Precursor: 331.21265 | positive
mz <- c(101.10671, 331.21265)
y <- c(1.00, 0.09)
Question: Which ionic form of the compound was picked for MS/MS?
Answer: [M+H]+
Question: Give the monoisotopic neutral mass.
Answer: 330.2056
Question: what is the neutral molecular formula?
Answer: C18H26N4O2
Question: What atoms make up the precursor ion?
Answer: C18H27N4O2+
Question: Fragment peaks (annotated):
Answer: 101.10671 C5H13N2+
Question: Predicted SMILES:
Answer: CN1CCN(C(=O)NCC2CC(=O)N(Cc3ccccc3)C2)CC1
Question: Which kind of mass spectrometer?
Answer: Orbitrap ID-X
Question: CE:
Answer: 20% (normalized)
